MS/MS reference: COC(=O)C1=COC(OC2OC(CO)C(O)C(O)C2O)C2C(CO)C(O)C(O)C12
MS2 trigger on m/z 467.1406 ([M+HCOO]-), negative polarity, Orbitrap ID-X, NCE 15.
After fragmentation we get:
259.0806/1.000
421.1327/0.162
467.1382/0.064
44.9979/0.038
